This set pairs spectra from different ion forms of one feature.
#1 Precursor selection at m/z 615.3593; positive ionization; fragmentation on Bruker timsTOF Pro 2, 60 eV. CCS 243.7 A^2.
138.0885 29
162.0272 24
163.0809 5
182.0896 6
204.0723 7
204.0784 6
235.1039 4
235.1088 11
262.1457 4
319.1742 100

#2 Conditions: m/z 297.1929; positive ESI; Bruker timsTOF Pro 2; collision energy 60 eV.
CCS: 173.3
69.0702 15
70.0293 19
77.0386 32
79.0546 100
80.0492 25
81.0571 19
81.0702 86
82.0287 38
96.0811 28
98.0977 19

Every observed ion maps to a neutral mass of 296.1850 from 615.3593 as [2M+Na]+; 296.1856 from 297.1929 as [M+H]+.
- What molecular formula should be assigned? C14H24N4O3
- Base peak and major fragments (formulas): from the [M+H]+ precursor, 96.0811 C6H10N+; 82.0287 C4H4NO+; 81.0702 C6H9+; 79.0546 C6H7+; 77.0386 C6H5+
- Structure, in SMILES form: CC(C)c1noc(CCNC(=O)N2CC(C)C(CO)C2)n1
